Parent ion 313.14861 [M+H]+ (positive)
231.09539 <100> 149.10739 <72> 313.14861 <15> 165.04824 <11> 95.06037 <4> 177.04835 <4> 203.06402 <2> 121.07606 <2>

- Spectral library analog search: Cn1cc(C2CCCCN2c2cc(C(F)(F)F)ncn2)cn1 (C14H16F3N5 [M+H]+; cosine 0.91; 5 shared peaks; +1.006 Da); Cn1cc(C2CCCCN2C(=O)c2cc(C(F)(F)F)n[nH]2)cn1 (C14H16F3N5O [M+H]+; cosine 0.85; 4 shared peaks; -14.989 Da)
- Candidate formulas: C18H26Cl2 (+0.6 ppm), C11H19F3N4O3 (+1.3 ppm), C17H20N4S (+1.5 ppm), C8H21ClN8O3 (-3.8 ppm); 16 CHNOPSFCl formulas within 5 ppm
- What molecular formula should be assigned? C17H20N4S
- Calculate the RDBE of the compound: 10
- Structural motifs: benzene ring, piperidine, pyrazole, thiazole
- SMILES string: Cc1cccc2sc(N3CCCCC3c3cnn(C)c3)nc12
- Instrument: Orbitrap ID-X
- CE: 30% (normalized)
